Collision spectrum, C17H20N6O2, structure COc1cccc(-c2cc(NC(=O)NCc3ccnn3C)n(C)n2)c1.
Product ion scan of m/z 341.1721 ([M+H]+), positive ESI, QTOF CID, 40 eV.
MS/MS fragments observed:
m/z,I(rel) [%]
161.096,9
189.091,29
204.114,62
215.070,38
230.093,100
CCS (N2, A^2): 187.5
